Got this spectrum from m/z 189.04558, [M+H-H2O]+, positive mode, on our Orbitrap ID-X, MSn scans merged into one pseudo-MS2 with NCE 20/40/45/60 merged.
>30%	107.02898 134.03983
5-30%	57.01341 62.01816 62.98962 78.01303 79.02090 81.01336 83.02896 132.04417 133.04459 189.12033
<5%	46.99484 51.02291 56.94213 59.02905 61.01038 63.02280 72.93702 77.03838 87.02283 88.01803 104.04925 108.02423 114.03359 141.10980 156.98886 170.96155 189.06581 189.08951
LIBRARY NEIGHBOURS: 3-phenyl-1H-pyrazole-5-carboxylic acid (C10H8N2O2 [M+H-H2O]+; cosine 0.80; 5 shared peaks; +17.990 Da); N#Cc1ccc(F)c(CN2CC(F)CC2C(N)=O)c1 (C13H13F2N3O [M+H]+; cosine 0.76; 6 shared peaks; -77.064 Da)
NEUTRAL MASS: 206.0492
FORMULA: C10H7FN2O2
SMILES: O=C(O)c1cc(-c2ccccc2F)n[nH]1
